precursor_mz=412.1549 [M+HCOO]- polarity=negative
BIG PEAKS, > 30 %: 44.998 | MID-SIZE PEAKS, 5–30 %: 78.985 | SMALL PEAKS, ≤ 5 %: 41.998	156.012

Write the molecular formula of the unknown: C17H25N3O4S
Determine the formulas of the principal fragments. 78.985 CH3O2S-
Can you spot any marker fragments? 41.998 = cyanate
What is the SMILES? CC(C)CNC(=O)C1CCN(C(=O)c2ccc(S(C)(=O)=O)nc2)CC1
Instrument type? Orbitrap ID-X
Collision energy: NCE 60%
